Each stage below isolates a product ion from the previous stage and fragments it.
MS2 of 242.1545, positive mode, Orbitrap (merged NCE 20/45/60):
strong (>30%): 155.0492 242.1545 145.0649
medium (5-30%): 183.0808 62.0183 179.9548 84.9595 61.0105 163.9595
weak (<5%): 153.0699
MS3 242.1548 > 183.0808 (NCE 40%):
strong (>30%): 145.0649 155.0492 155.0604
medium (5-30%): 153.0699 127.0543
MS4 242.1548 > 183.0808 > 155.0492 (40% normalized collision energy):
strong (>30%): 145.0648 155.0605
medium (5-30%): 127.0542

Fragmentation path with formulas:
C16H20NO+ -(C3H9N)-> C13H11O+ -(C2H4)-> C11H7O+
Ionized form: [M]+
From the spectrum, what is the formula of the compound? C16H20NO+
Translate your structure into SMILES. C[N+](C)(C)CCC(=O)c1ccc2ccccc2c1
State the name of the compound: beta-NETA
